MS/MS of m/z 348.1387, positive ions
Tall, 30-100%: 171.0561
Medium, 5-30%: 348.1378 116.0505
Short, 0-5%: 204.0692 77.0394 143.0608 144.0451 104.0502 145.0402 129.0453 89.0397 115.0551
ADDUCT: [M+H]+
CANDIDATE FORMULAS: C17H21N3O3S (+3.1 ppm), C10H24ClFN5O3P (+7.2 ppm), C16H20F3NO4 (-8.7 ppm); 72 CHNOPSFCl formulas within 10 ppm
FORMULA: C17H21N3O3S
FRAGMENTS: 204.0692 C8H14NO3S+, 171.0561 C10H7N2O+
DIAGNOSTIC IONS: 77.0394 = phenyl
RDBE: 9
NAME: 3-(methanesulfonylmethyl)-1-(1-phenyl-1H-pyrazole-4-carbonyl)piperidine
SMILES: CS(=O)(=O)CC1CCCN(C(=O)c2cnn(-c3ccccc3)c2)C1
INSTRUMENT: Bruker timsTOF Pro 2
COLLISION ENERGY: 20/40/60 eV combined
